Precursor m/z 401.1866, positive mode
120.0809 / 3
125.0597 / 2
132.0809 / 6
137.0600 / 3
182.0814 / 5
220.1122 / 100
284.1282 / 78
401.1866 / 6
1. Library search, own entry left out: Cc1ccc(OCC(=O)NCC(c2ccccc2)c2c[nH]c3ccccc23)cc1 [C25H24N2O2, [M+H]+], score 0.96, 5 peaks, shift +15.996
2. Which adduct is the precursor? [M+H]+
3. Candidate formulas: C13H27F2N6O4P (-1.6 ppm), C25H24N2O3 (+1.6 ppm), C17H34ClO6P (+2.9 ppm), C15H22F6N6 (-4.2 ppm); 55 CHNOPSFCl formulas within 5 ppm
4. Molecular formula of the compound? C25H24N2O3
5. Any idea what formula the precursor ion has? C25H25N2O3+
6. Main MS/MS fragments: 284.1282 C17H18NO3+; 220.1122 C16H14N+; 182.0814 C9H12NO3+; 132.0809 C9H10N+
7. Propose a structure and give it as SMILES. c1cccc2[nH]cc(C(CNC(=O)COc3ccccc3OC)c3ccccc3)c12
8. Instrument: Orbitrap ID-X
9. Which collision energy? NCE 15%
